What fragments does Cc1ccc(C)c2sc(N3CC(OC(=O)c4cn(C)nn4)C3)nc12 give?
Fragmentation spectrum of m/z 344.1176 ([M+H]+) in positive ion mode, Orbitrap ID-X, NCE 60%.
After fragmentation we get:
217.0793 100% = C12H13N2S+,
190.0683 77% = C11H12NS+,
177.0605 52%,
162.0368 37% = C9H8NS+,
164.0526 20% = C9H10NS+,
137.0416 20%,
82.0283 16% = C4H4NO+,
178.0557 16% = C9H10N2S+,
191.0635 15% = C10H11N2S+,
202.0557 12% = C11H10N2S+,
200.0526 9% = C12H10NS+,
44.9791 8%,
84.0553 8% = C3H6N3+,
176.0527 8% = C10H10NS+,
215.0638 7% = C12H11N2S+,
184.0992 6%
